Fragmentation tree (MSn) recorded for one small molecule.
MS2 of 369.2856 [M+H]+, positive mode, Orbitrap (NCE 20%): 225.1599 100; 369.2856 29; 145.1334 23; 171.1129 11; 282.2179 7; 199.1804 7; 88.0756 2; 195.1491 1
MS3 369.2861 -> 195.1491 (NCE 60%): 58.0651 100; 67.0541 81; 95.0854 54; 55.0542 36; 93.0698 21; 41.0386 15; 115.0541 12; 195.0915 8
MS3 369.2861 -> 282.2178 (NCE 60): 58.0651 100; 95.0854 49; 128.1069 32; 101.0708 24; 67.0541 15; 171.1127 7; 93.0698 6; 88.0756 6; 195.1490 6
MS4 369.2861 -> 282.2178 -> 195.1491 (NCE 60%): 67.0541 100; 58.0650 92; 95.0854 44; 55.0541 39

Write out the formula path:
C19H37N4O3+ -(C8H18N2O2)-> C11H19N2O+
C19H37N4O3+ -(C4H9NO)-> C15H28N3O2+ -(C4H9NO)-> C11H19N2O+
FORMULA	C19H36N4O3
SMILES	C1COCCN1C1(CNC(=O)NCC(C)N2CCOCC2)CCCCC1
